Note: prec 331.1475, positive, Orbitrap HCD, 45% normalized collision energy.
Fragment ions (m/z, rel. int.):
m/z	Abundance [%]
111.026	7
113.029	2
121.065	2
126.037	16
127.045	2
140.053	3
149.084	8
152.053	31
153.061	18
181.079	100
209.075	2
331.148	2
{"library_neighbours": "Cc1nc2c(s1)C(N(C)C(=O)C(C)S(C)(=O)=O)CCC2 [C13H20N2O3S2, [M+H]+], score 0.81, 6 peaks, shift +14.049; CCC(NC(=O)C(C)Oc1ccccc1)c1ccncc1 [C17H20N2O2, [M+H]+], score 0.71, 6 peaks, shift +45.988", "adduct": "[M+H]+", "formula": "C18H22N2O2S", "precursor_ion": "C18H23N2O2S+", "fragments": "181.079 C9H13N2S+; 153.061 C8H11NS+; 152.053 C8H10NS+", "rdbe": "9", "smiles": "Cc1cccc(OCC(=O)N(C)C2CCCc3nc(C)sc32)c1"}
